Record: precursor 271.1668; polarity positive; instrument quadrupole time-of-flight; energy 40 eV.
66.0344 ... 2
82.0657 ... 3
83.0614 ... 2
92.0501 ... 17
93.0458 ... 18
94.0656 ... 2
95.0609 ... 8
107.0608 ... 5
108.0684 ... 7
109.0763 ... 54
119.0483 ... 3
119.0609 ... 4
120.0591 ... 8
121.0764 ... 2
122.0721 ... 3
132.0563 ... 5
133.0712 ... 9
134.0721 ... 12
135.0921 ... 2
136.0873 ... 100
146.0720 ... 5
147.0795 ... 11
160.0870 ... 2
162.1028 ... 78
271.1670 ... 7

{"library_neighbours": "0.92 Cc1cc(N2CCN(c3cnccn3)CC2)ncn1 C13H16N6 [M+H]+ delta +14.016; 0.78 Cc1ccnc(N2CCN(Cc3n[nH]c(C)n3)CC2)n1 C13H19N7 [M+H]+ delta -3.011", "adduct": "[M+H]+", "formula": "C14H18N6", "fragments": "162.1028 C9H12N3+, 147.0795 C8H9N3+, 146.0720 C8H8N3+, 136.0873 C7H10N3+, 134.0721 C7H8N3+, 107.0608 C6H7N2+, 95.0609 C5H7N2+, 93.0458 C5H5N2+", "groups": "piperazine; pyrimidine", "smiles": "c1(N2CCN(c3cc(C)ncn3)CC2)nccnc1C"}
